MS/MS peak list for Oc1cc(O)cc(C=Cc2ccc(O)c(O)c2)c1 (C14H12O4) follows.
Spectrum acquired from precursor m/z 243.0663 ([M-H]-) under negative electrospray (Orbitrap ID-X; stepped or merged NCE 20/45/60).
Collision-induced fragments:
TALL (30-100%): 243.0655 [C14H11O4-]; 159.0449 | MEDIUM (5-30%): 201.0552 | SHORT (0-5%): 173.0605; 41.0029; 131.0501; 175.0761; 130.0422; 135.0450 [C8H7O2-]; 133.0293 [C8H5O2-]; 199.0759 [C13H11O2-]
